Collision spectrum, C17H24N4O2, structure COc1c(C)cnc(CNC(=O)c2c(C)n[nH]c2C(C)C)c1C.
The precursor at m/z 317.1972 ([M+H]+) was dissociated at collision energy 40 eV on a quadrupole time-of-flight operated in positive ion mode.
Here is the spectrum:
83.0615 3 C4H7N2+
93.0707 2
95.0609 3
120.0814 16 C8H10N+
123.0558 8 C6H7N2O+
123.0927 8 C7H11N2+
133.0765 6 C8H9N2+
136.0637 3 C7H8N2O+
150.0922 48 C9H12NO+
151.0878 100 C8H11N2O+
167.1187 17 C9H15N2O+
CCS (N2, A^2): 181.2
